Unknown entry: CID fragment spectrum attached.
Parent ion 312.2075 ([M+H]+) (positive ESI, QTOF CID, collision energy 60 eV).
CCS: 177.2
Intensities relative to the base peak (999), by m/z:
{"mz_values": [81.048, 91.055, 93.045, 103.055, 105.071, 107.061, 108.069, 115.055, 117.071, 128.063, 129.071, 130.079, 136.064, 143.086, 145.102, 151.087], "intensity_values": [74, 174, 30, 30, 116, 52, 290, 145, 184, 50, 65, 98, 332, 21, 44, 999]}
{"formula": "C19H25N3O", "name": "1-methyl-5-(propan-2-yl)-N-[(1,2,3,4-tetrahydronaphthalen-1-yl)methyl]-1H-pyrazole-3-carboxamide", "smiles": "CC(C)c1cc(C(=O)NCC2CCCc3ccccc32)nn1C"}
